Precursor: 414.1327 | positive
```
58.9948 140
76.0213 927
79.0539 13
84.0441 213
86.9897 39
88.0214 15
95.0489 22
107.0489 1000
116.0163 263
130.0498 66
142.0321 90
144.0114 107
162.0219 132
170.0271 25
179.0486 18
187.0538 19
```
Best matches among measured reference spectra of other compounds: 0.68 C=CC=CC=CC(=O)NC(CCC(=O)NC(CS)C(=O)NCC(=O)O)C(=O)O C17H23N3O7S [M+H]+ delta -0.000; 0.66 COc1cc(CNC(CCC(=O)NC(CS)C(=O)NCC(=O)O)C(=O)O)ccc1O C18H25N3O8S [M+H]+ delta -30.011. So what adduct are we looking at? [M+H]+. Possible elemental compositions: C17H23N3O7S (-0.6 ppm), C17H24Cl2F3N3O (+1.4 ppm), C17H26ClF2NO4S (+3.7 ppm), C16H26F2NO5PS (+4.1 ppm); 88 CHNOPSFCl formulas within 5 ppm. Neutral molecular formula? C17H23N3O7S. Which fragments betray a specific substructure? 107.0489 = hydroxybenzyl. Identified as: S-(4-Hydroxybenzyl)glutathione. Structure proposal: NC(CCC(=O)NC(CSCc1ccc(O)cc1)C(=O)NCC(=O)O)C(=O)O. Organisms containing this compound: Gastrodia elata. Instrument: Orbitrap ID-X. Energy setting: 60% (normalized).
